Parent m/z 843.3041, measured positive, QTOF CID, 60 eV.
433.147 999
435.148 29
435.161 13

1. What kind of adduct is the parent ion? [2M+Na]+
2. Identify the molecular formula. C19H21F3N4O3
